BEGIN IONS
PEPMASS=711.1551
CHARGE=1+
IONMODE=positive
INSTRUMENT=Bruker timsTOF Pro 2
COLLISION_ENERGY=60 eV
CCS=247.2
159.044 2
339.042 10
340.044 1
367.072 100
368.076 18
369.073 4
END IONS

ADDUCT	[2M+Na]+
FORMULA	C17H16N2O4S
SMILES	CCOC(=O)c1csc(CNC(=O)C2=Cc3ccccc3OC2)n1
